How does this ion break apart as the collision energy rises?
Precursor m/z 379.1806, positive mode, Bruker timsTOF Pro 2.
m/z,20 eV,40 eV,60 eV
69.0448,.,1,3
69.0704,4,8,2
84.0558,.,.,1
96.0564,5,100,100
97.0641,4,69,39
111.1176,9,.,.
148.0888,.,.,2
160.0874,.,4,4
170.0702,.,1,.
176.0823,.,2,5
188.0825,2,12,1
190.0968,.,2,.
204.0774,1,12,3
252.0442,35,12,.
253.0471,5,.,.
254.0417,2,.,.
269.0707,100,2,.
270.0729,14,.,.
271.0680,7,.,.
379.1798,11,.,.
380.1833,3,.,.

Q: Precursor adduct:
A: [M+H]+
Q: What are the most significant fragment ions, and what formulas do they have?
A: 188.0825 C10H10N3O+; 96.0564 C4H6N3+
Q: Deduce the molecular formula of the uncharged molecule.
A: C18H26N4O3S
Q: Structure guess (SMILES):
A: Cn1ncnc1COc1ccc(S(=O)(=O)NC2CCCCCCC2)cc1
Q: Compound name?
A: N-cyclooctyl-4-[(1-methyl-1H-1,2,4-triazol-5-yl)methoxy]benzene-1-sulfonamide
